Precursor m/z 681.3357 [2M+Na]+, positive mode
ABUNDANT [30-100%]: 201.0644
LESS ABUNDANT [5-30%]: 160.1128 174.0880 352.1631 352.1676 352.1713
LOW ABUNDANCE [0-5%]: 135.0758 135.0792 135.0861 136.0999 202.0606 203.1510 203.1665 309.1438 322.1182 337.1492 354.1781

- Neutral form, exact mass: 329.1739
- Best-fit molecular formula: C18H23N3O3
- SMILES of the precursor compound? c1(C(C)C)nc(C)c(C(=O)NCc2ccc(C)cc2OC)c(=O)[nH]1
- Which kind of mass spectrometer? Bruker timsTOF Pro 2
- CE: 60 eV
- CCS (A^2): 264.8
